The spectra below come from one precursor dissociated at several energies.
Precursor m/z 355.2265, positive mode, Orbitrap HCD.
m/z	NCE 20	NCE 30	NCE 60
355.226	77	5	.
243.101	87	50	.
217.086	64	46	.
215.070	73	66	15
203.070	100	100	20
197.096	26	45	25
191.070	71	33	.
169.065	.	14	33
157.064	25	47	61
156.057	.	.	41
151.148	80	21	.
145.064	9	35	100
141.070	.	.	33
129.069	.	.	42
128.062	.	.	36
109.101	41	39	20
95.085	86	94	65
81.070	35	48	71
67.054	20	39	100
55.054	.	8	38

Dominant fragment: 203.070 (C12H11O3+) at low energy, 145.064 (C10H9O+) at high energy.
ADDUCT	[M+H-2H2O]+
FRAGMENTS	243.101 C15H15O3+, 217.086 C13H13O3+, 215.070 C13H11O3+, 203.070 C12H11O3+, 197.096 C14H13O+, 191.070 C11H11O3+, 169.065 C12H9O+, 157.064 C11H9O+
FORMULA	C23H34O5
CLASS	Phenoxyacetic acid derivatives
SMILES	C(C)CCCC(O)CCC1C(O)CC2Cc3c(cccc3OCC(=O)O)CC21
NAME	Treprostinil
